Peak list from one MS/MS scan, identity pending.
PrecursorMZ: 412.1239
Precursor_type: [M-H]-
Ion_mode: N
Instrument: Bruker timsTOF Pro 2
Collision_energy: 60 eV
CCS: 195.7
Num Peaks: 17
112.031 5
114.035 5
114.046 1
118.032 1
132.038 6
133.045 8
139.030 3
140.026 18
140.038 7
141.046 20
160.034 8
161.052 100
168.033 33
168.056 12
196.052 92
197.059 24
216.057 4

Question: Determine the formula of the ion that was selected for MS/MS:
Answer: C22H20ClFN3O2-
Question: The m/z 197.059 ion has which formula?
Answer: C13H9O2-
Question: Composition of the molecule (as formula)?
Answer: C22H21ClFN3O2
Question: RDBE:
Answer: 13
Question: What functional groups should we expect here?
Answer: amide, benzene ring, pyrazole, aryl fluoride, aryl chloride
Question: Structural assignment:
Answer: c1[nH]nc(-c2ccccc2F)c1C(=O)NCC1(c2ccc(Cl)cc2)CCOCC1
